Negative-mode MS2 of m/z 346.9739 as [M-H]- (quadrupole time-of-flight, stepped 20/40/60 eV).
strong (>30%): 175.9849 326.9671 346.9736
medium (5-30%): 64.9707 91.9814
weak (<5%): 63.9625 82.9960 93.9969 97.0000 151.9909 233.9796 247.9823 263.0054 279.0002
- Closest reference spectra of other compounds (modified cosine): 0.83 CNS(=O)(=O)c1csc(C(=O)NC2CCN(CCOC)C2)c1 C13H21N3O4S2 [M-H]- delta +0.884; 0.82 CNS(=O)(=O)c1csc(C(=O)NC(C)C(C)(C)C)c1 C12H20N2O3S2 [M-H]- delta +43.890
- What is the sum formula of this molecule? C12H10ClFN2O3S2
- Which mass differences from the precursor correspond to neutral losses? FH (hydrogen fluoride) to 326.9671
- What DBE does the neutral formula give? 8
- Please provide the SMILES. CNS(=O)(=O)c1csc(C(=O)Nc2ccc(Cl)cc2F)c1
- Identify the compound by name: N-(4-chloro-2-fluorophenyl)-4-(methylsulfamoyl)thiophene-2-carboxamide
